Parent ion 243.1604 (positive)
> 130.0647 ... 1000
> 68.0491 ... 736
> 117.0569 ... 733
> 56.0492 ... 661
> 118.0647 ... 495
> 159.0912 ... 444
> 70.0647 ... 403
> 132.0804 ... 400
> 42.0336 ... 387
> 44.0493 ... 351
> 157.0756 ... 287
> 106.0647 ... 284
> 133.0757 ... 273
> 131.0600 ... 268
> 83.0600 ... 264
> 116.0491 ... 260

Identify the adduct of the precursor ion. [M+H]+. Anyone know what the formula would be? C14H18N4. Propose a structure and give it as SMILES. Cc1cc(N2CCNCC2)n(-c2ccccc2)n1. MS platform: Orbitrap ID-X. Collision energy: NCE 60.
